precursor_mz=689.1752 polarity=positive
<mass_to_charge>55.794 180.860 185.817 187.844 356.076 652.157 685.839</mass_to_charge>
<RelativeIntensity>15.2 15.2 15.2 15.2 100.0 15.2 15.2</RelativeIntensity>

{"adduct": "[2M+Na]+", "neutral_mass": "333.0936", "formula": "C19H15N3OS", "instrument": "Bruker timsTOF Pro 2", "collision_energy": "60 eV", "ccs": "233.6"}
